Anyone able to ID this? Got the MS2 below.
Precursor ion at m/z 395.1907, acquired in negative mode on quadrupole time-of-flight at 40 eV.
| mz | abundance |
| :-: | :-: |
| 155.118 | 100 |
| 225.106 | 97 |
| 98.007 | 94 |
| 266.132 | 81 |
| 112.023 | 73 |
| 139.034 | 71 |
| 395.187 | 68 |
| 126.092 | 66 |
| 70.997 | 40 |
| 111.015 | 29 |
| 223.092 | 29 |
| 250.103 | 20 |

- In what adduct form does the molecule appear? [M-H]-
- Enter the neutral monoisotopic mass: 396.1984
- Any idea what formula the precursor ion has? C22H27N4OS-
- Identify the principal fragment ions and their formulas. 266.132 C13H20N3OS-, 155.118 C8H15N2O-, 139.034 C6H7N2S-, 112.023 C5H6NS-, 98.007 C4H4NS-
- Formula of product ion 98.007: C4H4NS-
- Precursor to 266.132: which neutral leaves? C9H7N
- Empirical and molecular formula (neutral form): C22H28N4OS
- Which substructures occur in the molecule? amide, tertiary amine, benzene ring, indole, pyrrolidine, thiazole
- Structural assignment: Cc1ncsc1CN(C)CC1CCN(C(=O)CCc2c[nH]c3ccccc23)C1
